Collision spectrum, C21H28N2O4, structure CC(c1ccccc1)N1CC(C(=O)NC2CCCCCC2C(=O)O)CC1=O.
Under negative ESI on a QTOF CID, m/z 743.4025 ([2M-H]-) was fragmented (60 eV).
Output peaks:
peakList = {98.0243: (10, "C4H4NO2-"), 156.1028: (11, "C8H14NO2-"), 231.1133: (26, "C13H15N2O2-"), 371.1972: (100, "C21H27N2O4-")}
Collision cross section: 269.7
